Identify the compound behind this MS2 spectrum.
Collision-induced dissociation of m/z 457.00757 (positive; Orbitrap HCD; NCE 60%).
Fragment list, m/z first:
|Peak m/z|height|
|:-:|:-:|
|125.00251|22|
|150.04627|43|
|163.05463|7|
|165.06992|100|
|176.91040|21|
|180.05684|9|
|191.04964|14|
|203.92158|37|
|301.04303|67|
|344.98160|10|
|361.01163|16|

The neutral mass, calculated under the [M+H]+ assumption, is 457.00757 - 1.0073 = 456.0003 Da.
Allowing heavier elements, C17H15BrClFN4O3 fits at +0.6 ppm (RDBE 11).
Fragment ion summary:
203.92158 C6H4BrClN+, loss of C11H12FN3O3
180.05684 C8H7FN3O+, loss of C9H9BrClNO2
Class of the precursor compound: Organoheterocyclic compounds / Benzimidazoles
The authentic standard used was Selumetinib, C17H15BrClFN4O3, SMILES Cn1cnc2c(F)c(Nc3ccc(Br)cc3Cl)c(C(=O)NOCCO)cc21.
